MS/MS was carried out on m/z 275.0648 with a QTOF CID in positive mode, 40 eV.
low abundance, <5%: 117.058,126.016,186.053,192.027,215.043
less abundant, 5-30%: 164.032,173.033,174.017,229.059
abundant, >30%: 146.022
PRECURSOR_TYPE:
[M+H]+
Exact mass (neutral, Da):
274.0565
Parent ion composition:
C11H10F3N2O3+
Q: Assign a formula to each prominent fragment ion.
229.059 C10H8F3N2O+, 173.033 C7H4F3N2+, 146.022 C6H3F3N+
What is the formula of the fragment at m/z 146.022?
C6H3F3N+
Neutral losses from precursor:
CH2O2 (formic acid (or H2O + CO)) to 229.059
What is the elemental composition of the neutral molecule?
C11H9F3N2O3
From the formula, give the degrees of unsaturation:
7
Functional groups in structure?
carboxylic acid, amide, pyridine, trifluoromethyl
So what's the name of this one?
1-[5-(trifluoromethyl)pyridine-2-amido]cyclopropane-1-carboxylic acid
Translate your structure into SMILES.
C1(NC(=O)c2ccc(C(F)(F)F)cn2)(C(=O)O)CC1
